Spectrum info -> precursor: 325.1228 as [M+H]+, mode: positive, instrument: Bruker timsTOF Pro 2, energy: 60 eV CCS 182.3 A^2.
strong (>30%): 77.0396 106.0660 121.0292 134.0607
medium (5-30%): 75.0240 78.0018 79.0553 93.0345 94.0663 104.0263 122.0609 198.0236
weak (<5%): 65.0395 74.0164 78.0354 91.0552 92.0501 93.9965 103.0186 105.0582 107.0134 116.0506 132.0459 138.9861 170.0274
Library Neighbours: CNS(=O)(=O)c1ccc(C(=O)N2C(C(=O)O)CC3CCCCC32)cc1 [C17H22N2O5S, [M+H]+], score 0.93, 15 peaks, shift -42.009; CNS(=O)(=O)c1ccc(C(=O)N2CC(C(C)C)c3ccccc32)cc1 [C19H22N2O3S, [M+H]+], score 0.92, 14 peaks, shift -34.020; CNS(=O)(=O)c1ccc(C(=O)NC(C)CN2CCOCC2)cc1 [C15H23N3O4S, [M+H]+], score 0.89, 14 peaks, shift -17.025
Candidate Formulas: C11H19F2N4O3P (-2.3 ppm), C15H20N2O4S (+3.5 ppm), C10H21ClN6O2S (+6.2 ppm), C16H21FN2S2 (+7.7 ppm); 61 CHNOPSFCl formulas within 10 ppm
Formula: C15H20N2O4S
Fragments: 134.0607 C8H8NO+, 121.0292 C7H5O2+, 106.0660 C7H8N+, 79.0553 C6H7+, 77.0396 C6H5+
Diagnostic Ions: 77.0396 = phenyl
Groups: amide, sulfonamide, benzene ring, pyrrolidine
Smiles: CNS(=O)(=O)c1ccc(C(=O)N2CCC3(CCOC3)C2)cc1
